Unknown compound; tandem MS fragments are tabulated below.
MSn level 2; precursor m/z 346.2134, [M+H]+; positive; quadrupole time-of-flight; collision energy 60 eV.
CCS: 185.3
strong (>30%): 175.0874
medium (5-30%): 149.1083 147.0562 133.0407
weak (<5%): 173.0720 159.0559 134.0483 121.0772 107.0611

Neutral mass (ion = [M+H]+): 346.2134 - 1.0073 = 345.2061 Da.
Searched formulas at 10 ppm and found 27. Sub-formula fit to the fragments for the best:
C12H27N9OS +0.6 ppm, 10%
C19H27N3O3 +2.6 ppm, 100%
C9H25F2N9O3 +3.7 ppm, 70%
C16H29ClFN5 -9.9 ppm, 15%
Formula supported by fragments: C19H27N3O3, +2.6 ppm, RDBE 8.
Fragments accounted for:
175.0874 C10H11N2O+, loss of C9H17NO2
149.1083 C9H13N2+, loss of C10H15NO3
147.0562 C8H7N2O+, loss of C11H21NO2
134.0483 C7H6N2O+, loss of C12H22NO2
133.0407 C7H5N2O+, loss of C12H23NO2
The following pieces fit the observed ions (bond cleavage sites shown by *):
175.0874 *C(=O)Nc1cnc2c(c1)CCCC2
149.1083 *Nc1cnc2c(c1)CCCC2
The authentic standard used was 3-({1,8-dioxaspiro[4.5]decan-2-yl}methyl)-1-(5,6,7,8-tetrahydroquinolin-3-yl)urea, C19H27N3O3, SMILES O=C(NCC1CCC2(CCOCC2)O1)Nc1cnc2c(c1)CCCC2.
